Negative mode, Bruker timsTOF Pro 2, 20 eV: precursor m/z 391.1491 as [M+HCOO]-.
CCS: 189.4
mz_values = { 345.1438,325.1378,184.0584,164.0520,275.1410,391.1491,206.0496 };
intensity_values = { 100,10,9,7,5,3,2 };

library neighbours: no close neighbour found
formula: C16H21F3N2O3
precursor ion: C17H22F3N2O5-
smiles: COc1ccc(C(NC(=O)NC2(C)CCOCC2)C(F)(F)F)cc1
